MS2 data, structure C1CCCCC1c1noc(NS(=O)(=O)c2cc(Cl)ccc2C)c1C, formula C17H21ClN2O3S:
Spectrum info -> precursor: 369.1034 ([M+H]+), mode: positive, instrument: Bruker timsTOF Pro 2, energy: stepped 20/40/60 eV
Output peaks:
major, above 30% of base peak: [369.104 [C17H22ClN2O3S+]]
moderate, 5-30%: [83.086 [C6H11+] 125.016 [C7H6Cl+] 125.072 [C6H9N2O+] 163.124 [C10H15N2+] 164.109 [C10H14NO+] 180.126 [C10H16N2O+]]
minor, below 5%: [89.039 [C7H5+] 91.055 [C7H7+] 94.066 [C6H8N+] 95.086 97.040 [C4H5N2O+] 106.066 [C7H8N+] 107.072 108.045 [C6H6NO+] 108.081 [C7H10N+] 112.064 [C5H8N2O+] 134.097 [C9H12N+] 136.113 [C9H14N+] 151.087 [C8H11N2O+]]
